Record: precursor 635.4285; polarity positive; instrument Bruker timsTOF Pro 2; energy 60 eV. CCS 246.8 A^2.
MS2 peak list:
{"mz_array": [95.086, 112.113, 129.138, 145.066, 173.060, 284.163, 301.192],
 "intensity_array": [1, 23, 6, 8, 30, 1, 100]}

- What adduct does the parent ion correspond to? [2M+H]+
- Monoisotopic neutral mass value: 317.2103
- Composition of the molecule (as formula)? C18H27N3O2
- Formula, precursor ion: C36H55N6O4+
- Groups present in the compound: amide, methoxy, primary amine, secondary amine, benzene ring, piperidine
- Enter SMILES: C1CNCCC1CCNC(=O)C1(N)CCc2c(OC)cccc21
